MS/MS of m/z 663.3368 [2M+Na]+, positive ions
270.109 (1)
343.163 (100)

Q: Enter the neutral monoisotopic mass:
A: 320.1736
Q: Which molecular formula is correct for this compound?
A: C17H24N2O4
Q: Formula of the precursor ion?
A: C34H48N4NaO8+
Q: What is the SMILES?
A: c1cc(C(=O)N2CCCC(O)(CC(=O)NC)C2)cc(OC)c1C
Q: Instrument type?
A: Bruker timsTOF Pro 2
Q: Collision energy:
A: 40 eV
Q: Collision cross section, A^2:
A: 254.4
